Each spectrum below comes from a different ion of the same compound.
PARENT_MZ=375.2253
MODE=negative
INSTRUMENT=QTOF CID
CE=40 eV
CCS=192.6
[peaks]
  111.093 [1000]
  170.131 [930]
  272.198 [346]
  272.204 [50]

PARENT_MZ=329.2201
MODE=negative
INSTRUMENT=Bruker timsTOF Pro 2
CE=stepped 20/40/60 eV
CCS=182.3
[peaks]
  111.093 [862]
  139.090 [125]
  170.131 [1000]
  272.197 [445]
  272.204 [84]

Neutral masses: 330.2271 from 375.2253 as [M+HCOO]-, 330.2274 from 329.2201 as [M-H]-.
Formula: C15H30N4O4
Fragments: from the [M-H]- precursor, 170.131 C8H16N3O-; 139.090 C7H11N2O-; 111.093 C6H11N2-
Smiles: CNC(=O)NCC1CCCCN1C(=O)NC(CCOC)COC
